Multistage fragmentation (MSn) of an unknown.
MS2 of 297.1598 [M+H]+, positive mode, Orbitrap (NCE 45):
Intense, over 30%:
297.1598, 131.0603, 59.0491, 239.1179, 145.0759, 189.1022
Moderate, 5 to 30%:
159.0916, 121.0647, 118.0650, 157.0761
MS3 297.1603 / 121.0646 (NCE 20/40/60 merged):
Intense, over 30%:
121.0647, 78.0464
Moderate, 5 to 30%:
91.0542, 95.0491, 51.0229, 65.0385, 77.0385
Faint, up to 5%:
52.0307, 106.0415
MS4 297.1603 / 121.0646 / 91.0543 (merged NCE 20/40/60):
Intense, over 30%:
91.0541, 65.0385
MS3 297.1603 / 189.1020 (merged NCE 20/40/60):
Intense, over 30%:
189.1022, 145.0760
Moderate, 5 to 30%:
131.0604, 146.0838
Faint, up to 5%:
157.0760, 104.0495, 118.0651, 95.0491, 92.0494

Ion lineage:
C18H21N2O2+, minus C10H12N2O gives C8H9O+, minus CH2O gives C7H7+
C18H21N2O2+, minus C7H8O gives C11H13N2O+
Molecular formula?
C18H20N2O2
Structure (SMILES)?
COCCn1c(Cc2ccc(OC)cc2)nc2ccccc21
